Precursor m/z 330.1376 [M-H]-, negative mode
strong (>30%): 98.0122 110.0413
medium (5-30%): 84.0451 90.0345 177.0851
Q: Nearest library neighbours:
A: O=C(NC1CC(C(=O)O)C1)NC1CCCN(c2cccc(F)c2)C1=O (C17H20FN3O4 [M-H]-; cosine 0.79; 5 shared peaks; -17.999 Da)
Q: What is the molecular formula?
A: C16H18FN5O2
Q: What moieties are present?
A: lactam, urea, benzene ring, pyrazole, aryl fluoride
Q: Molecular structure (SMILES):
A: O=C(NCc1cc[nH]n1)NC1CCCN(c2cccc(F)c2)C1=O
Q: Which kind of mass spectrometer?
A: Bruker timsTOF Pro 2
Q: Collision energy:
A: 60 eV
Q: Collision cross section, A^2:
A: 189.6
